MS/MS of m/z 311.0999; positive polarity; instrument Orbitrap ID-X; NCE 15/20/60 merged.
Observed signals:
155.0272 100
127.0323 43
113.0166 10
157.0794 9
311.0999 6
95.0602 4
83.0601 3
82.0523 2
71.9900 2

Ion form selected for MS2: [M+H]+
So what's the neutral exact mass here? 310.0922
The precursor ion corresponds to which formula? C13H19N4OS2+
Assign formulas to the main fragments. 157.0794 C7H13N2S+; 155.0272 C6H7N2OS+; 127.0323 C5H7N2S+; 113.0166 C4H5N2S+
m/z 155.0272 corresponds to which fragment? C6H7N2OS+
Neutral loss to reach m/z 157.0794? C6H6N2OS
What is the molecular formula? C13H18N4OS2
What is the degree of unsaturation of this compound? 7
Detected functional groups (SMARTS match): amide; thioether; imidazole; thiazole
SMILES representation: Cn1ccnc1SCC(=O)Nc1nc(C(C)(C)C)cs1
